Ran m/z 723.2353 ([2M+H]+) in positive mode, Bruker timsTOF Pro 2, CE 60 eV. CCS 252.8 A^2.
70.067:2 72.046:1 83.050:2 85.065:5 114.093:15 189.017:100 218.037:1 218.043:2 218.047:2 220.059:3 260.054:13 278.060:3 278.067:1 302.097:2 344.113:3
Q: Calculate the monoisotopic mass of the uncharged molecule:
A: 361.1137
Q: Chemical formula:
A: C16H18F3NO5
Q: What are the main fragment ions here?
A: 114.093 C6H12NO+; 85.065 C5H9O+
Q: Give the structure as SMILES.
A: O=C(O)CCN(C(=O)c1ccc(OC(F)(F)F)cc1)C1CCOCC1
Q: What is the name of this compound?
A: 3-[N-(oxan-4-yl)-1-[4-(trifluoromethoxy)phenyl]formamido]propanoic acid
